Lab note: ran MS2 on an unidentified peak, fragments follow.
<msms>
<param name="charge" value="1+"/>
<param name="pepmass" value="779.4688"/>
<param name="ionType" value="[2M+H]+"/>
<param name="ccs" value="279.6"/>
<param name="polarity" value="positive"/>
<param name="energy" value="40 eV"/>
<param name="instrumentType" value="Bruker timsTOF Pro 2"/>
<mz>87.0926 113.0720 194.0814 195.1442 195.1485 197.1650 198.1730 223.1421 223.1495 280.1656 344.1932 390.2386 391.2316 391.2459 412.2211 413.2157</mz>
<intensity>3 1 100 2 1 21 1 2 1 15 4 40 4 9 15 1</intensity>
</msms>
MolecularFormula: C21H31N3O4
Inferred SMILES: CCOC(=O)c1c(C)[nH]c(C(=O)N2CCN(C(=O)CC3CCCC3)CC2)c1C
Compound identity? ethyl 5-[4-(2-cyclopentylacetyl)piperazine-1-carbonyl]-2,4-dimethyl-1H-pyrrole-3-carboxylate
